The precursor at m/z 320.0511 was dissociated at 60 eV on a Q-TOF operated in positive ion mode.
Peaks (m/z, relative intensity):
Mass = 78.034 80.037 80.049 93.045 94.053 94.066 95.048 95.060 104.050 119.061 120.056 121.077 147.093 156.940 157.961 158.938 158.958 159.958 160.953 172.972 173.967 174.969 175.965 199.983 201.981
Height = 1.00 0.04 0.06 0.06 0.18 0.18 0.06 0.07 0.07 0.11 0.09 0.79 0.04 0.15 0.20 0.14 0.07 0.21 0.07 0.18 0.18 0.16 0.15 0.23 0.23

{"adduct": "[M+H]+", "neutral_mass": "319.0433", "precursor_ion": "C13H15BrN5+", "fragments": "199.983 C6H7BrN3+; 173.967 C4H5BrN3+; 156.940 C4H2BrN2+; 121.077 C7H9N2+; 120.056 C6H6N3+; 119.061 C7H7N2+; 94.053 C5H6N2+; 78.034 C5H4N+", "formula": "C13H14BrN5", "rdbe": "9", "groups": "aniline nitrogen, pyridine, piperazine, pyrimidine, aryl bromide", "name": "5-bromo-2-[4-(pyridin-2-yl)piperazin-1-yl]pyrimidine", "smiles": "Brc1cnc(N2CCN(c3ccccn3)CC2)nc1"}
